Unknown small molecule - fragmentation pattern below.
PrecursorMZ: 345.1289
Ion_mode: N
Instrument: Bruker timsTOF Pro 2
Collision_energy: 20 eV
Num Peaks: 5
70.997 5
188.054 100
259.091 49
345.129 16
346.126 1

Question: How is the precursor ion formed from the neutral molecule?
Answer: [M-H]-
Question: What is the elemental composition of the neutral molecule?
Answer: C18H22N2O3S
Question: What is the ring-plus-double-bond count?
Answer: 9
Question: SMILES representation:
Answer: CCN(CC(C)C(=O)O)C(=O)c1sc(Cc2ccccc2)nc1C
